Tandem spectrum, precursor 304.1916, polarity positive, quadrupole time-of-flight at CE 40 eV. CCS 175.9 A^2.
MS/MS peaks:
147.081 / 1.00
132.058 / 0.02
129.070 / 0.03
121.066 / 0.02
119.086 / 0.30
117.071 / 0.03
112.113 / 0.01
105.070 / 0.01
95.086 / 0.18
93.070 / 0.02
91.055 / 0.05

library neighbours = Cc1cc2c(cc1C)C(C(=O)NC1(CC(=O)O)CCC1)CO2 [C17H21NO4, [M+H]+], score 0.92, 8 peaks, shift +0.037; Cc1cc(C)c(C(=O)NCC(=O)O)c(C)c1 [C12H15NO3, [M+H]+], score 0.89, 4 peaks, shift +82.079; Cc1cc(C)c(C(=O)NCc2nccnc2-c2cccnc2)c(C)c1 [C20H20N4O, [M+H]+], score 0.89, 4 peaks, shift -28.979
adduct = [M+H]+
candidate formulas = C15H26FNO4 (-0.9 ppm), C18H25NO3 (+2.9 ppm), C16H27F2NS (+3.6 ppm); 12 CHNOPSFCl formulas within 10 ppm
formula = C18H25NO3
precursor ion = C18H26NO3+
fragments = 147.081 C10H11O+, 119.086 C9H11+, 117.071 C9H9+, 95.086 C7H11+, 91.055 C7H7+
diagnostic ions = 91.055 = benzyl/tropylium
smiles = C1CCC(CO)CC1NC(=O)C1CCc2cc(C)ccc2O1
